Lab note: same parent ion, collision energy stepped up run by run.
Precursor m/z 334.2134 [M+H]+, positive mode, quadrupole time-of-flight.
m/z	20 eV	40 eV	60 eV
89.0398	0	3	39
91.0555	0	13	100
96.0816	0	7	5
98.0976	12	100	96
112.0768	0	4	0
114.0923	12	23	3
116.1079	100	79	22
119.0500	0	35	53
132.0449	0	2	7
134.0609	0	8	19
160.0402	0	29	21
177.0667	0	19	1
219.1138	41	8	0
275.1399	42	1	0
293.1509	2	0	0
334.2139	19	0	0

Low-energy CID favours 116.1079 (C6H14NO+), whereas high-energy CID favours 91.0555 (C7H7+).
formula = C18H27N3O3
name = 2,6-dimethyl-N-({3-[(propan-2-yl)carbamoyl]phenyl}methyl)morpholine-4-carboxamide
smiles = CC(C)NC(=O)c1cccc(CNC(=O)N2CC(C)OC(C)C2)c1
